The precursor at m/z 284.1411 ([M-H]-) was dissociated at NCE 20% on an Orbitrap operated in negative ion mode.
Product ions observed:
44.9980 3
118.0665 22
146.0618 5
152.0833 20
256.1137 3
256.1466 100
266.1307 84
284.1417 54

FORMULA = C16H19N3O2
SMILES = CCc1nn(C)cc1C(=O)NC1c2ccccc2CC1O
